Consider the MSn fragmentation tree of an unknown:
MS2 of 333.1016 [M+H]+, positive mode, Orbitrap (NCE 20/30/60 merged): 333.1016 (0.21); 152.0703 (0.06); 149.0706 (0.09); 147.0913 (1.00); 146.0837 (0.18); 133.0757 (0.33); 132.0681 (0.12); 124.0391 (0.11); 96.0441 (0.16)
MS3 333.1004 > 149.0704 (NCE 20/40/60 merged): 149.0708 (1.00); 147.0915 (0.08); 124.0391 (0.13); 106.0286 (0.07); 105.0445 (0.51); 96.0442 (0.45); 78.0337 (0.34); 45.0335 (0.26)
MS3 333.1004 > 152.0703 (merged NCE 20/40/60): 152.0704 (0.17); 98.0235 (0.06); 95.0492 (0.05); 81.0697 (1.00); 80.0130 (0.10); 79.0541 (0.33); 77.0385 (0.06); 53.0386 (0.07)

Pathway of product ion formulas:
C15H17N4O3S+ -(C7H8N2O2S)-> C8H9N2O+
formula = C15H16N4O3S
smiles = CN1c2ccccc2N(CCNC(=O)c2ccccn2)S1(=O)=O
